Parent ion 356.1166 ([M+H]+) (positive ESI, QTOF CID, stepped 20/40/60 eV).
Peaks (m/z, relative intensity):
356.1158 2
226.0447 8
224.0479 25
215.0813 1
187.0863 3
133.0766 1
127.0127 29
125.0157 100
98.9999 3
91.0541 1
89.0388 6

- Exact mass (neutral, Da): 355.1088
- Based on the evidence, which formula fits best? C19H18ClN3O2
- Assigned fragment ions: 125.0157 C7H6Cl+, 89.0388 C7H5+
- Diagnostic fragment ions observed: 125.0157 = chlorobenzyl
- Equivalents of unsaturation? 12
- Predicted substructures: amide, benzene ring, aryl chloride
- Common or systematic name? N-[(3-chlorophenyl)methyl]-3-[3-(4-methylphenyl)-1,2,4-oxadiazol-5-yl]propanamide
- Best-matching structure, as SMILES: Cc1ccc(-c2noc(CCC(=O)NCc3cccc(Cl)c3)n2)cc1
